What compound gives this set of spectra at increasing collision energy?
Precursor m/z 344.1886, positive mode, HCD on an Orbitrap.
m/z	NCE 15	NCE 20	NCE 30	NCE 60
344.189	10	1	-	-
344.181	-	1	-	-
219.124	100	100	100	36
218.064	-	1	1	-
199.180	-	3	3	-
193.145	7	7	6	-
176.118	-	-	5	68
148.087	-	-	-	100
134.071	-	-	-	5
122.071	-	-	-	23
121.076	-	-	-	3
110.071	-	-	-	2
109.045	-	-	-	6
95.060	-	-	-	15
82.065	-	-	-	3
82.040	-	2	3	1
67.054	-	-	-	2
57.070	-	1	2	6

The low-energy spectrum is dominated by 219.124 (C11H15N4O+), the high-energy spectrum by 148.087 (C8H10N3+).
- Adduct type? [M+H]+
- Assigned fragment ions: 219.124 C11H15N4O+; 176.118 C10H14N3+; 148.087 C8H10N3+; 122.071 C6H8N3+; 95.060 C5H7N2+
- Which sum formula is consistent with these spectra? C18H22FN5O
- Structure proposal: Cc1ccc(N2CCCC(NC(=O)NCc3cccc(F)c3)C2)nn1
